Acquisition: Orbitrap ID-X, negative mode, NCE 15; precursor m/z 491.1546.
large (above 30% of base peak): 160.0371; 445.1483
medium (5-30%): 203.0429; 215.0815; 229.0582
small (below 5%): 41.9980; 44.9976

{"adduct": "[M+HCOO]-", "candidate_formulas": "C22H21F3N4O3 (-0.4 ppm), C21H32Cl2N2O2S (+0.5 ppm), C10H24F5N8O4P (-3.2 ppm), C17H30ClF2N2O5P (+3.4 ppm); 117 CHNOPSFCl formulas within 5 ppm", "formula": "C22H21F3N4O3", "diagnostic_ions": "41.9980 = cyanate", "rdbe": "13", "smiles": "c1cc(NC(=O)NCCn2nc(-c3ccc(OCC)cc3)ccc2=O)ccc1C(F)(F)F"}
